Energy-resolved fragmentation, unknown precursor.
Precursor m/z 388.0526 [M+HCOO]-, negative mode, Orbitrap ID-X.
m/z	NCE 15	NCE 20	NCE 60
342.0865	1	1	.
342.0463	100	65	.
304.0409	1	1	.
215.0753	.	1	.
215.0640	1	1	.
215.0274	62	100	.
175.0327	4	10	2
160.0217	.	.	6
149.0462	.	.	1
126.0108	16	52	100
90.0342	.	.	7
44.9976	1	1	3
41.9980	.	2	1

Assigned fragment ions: 342.0463 C17H13ClN3OS-
Assigned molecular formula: C17H14ClN3OS
Translate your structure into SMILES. O=C(NCc1ccnc(-c2cccs2)c1)Nc1ccccc1Cl
